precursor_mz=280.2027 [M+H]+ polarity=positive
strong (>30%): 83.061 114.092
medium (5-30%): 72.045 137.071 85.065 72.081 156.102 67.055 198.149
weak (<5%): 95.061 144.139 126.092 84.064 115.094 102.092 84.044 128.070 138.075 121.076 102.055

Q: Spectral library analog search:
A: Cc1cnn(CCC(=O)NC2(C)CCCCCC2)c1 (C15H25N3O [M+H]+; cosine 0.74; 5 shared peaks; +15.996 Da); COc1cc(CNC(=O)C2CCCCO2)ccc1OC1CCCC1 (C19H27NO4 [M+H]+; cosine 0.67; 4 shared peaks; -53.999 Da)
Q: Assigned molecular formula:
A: C15H25N3O2
Q: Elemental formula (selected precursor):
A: C15H26N3O2+
Q: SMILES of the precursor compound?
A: Cc1cnn(CCC(=O)N(C(C)C)C2CCOCC2)c1
Q: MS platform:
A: Bruker timsTOF Pro 2
Q: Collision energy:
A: 40 eV
Q: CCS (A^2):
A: 170.7
